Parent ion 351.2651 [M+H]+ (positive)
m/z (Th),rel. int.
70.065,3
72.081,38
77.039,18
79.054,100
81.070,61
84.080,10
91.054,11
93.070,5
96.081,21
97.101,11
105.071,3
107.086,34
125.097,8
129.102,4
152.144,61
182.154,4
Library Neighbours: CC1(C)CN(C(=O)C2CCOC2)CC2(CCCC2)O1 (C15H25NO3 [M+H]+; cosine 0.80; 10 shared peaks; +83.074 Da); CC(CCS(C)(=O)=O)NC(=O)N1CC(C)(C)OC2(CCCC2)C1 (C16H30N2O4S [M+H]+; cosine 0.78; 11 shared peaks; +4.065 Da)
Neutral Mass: 350.2569
Formula: C20H34N2O3
Smiles: CC1(C)CN(C(=O)CNC(=O)CCC2CCCC2)CC2(CCCC2)O1
Instrument: Bruker timsTOF Pro 2
Collision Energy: 60 eV
Ccs: 194.6
